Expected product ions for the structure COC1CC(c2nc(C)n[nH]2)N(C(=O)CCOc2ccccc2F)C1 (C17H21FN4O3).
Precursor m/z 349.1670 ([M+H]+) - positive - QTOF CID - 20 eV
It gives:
- above 30% of base peak: 183.125 349.168 [C17H22FN4O3+]
- 5-30%: 134.072 237.135 240.104 [C12H15FNO3+]
- below 5%: 100.077 [C5H10NO+] 151.099 317.142 [C16H18FN4O2+]
Collision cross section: 175.8
